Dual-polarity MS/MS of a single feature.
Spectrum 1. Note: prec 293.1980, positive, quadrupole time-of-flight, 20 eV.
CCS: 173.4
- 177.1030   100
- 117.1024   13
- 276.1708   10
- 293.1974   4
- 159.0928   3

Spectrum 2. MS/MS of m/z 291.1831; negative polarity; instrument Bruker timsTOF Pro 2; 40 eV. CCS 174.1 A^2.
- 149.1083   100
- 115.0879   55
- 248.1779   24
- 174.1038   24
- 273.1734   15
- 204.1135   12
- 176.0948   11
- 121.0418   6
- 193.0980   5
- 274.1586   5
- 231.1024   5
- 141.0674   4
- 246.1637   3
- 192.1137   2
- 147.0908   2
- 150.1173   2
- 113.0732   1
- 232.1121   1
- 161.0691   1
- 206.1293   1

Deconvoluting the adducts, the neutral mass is 292.1907 from 293.1980 as [M+H]+; 292.1904 from 291.1831 as [M-H]-.
1. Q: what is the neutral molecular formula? C15H24N4O2
2. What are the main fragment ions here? from the [M-H]- precursor, 273.1734 C15H21N4O-; 248.1779 C14H22N3O-; 174.1038 C10H12N3-; 149.1083 C9H13N2-; 115.0879 C5H11N2O-
3. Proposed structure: C(=O)(c1c[nH]nc1C1CCCCC1)N(CC(N)=O)C(C)C
